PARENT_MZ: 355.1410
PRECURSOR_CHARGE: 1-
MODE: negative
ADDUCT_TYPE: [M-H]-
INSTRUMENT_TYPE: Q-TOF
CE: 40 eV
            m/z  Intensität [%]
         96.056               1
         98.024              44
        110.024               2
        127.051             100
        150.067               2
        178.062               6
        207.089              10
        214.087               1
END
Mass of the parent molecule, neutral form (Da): 356.1485. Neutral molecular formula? C18H20N4O4. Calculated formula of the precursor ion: C18H19N4O4-. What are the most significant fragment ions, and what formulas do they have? 207.089 C9H11N4O2-, 178.062 C8H8N3O2-, 127.051 C5H7N2O2-, 98.024 C4H4NO2-. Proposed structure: O=C(O)Cn1ccc(NC(=O)C2CC(=O)N(CCc3ccccc3)C2)n1. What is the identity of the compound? 2-{3-[5-oxo-1-(2-phenylethyl)pyrrolidine-3-amido]-1H-pyrazol-1-yl}acetic acid.
